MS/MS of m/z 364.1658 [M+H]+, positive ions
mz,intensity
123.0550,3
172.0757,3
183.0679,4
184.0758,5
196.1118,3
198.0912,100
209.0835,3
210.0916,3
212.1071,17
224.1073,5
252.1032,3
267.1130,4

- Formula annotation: C21H21N3O3
- What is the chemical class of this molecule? Organoheterocyclic compounds > Piperazinoazepines
- Deduced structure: CC1(C)C=CN2C(=O)C3=CCCN3C(=O)C2CC12Nc1ccccc1C2=O
- So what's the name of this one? Austamide
- Family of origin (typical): Trichocomaceae
- Instrument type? Orbitrap ID-X
- CE: NCE 60%
